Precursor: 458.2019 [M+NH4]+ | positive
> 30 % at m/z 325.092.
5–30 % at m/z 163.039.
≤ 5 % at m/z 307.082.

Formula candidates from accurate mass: C14H29Cl2F3N6O2 (-0.1 ppm), C21H28O10 (-0.4 ppm), C17H33ClN4O3S2 (-0.4 ppm), C13H30ClFN4O9 (-1.0 ppm), C16H29ClN4O8 (+1.6 ppm); 103 CHNOPSFCl formulas within 5 ppm
Which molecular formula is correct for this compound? C21H28O10
Main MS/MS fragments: 325.092 C15H17O8+; 163.039 C9H7O3+
Chemotaxonomic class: Hydroxycinnamic acids and derivatives
Pathway/superclass/class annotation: Shikimates and Phenylpropanoids; Phenylpropanoids (C6-C3); Cinnamic acids and derivatives
Which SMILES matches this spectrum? O=C(C=Cc1ccc(O)c(O)c1)OC1C(OC2CCCCC2O)OC(CO)C(O)C1O
Assigned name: Grandidentoside
List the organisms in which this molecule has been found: Populus grandidentata
Instrument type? Orbitrap ID-X
Which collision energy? NCE 15%
